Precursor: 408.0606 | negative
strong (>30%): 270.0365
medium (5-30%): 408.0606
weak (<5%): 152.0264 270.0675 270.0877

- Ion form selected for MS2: [M-H]-
- Based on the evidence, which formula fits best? C18H20ClN3O2S2
- Any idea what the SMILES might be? c1cc(Cl)ccc1CCNS(=O)(=O)c1c(C)sc(C)c1-c1cc(C)[nH]n1
- Exam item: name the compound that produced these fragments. N-[2-(4-CHLOROPHENYL)ETHYL]-2,5-DIMETHYL-4-(3-METHYL-1H-PYRAZOL-5-YL)THIOPHENE-3-SULFONAMIDE
- Which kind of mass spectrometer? Orbitrap ID-X
- CE: NCE 20%
